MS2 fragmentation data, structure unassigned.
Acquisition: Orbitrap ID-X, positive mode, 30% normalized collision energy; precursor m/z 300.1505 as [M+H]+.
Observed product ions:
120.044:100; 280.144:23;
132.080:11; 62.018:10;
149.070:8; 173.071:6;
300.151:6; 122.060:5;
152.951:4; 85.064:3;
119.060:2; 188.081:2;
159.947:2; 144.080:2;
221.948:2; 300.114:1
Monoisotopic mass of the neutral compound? 299.1434. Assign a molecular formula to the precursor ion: C17H19FN3O+. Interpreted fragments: 280.144 C17H18N3O+; 173.071 C10H9N2O+; 149.070 C8H9N2O+; 132.080 C9H10N+; 120.044 C7H6NO+. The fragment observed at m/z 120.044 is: C7H6NO+. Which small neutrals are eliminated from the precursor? FH (hydrogen fluoride) to 280.144. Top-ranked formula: C17H18FN3O. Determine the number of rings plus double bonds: 10. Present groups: amide; pyridine; piperidine. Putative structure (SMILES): Cc1ccc(C(=O)N2CCC(F)(c3cccnc3)CC2)cn1.
